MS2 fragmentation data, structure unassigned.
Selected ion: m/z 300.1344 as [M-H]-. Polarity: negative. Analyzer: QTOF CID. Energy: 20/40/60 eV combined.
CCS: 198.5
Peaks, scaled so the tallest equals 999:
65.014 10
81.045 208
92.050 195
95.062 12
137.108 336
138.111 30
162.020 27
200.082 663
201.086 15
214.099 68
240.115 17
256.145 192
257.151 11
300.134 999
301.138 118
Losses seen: CO2 (carbon dioxide) to 256.145
Q: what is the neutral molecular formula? C16H19N3O3
Any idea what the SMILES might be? Cc1c(C(=O)Nc2cccc(C(=O)O)c2)cnn1CC(C)C
